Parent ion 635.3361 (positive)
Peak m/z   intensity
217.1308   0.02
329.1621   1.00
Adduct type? [2M+Na]+
Neutral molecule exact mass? 306.1732
Predicted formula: C20H22N2O
Enter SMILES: Cc1ccc(CN(C)C(=O)Cc2c[nH]c3ccccc23)c(C)c1
MS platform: Bruker timsTOF Pro 2
Which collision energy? 60 eV
CCS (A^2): 246.3
